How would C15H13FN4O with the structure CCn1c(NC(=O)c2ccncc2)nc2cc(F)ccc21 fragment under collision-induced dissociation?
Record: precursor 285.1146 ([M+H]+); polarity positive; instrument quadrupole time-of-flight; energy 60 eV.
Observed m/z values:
78.034 : 61, 79.042 : 145, 80.050 : 1000, 83.030 : 72, 108.025 : 200, 110.041 : 162, 123.036 : 116, 135.036 : 48, 150.047 : 574, 178.042 : 949, 206.073 : 73, 227.074 : 84
CCS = 169.1
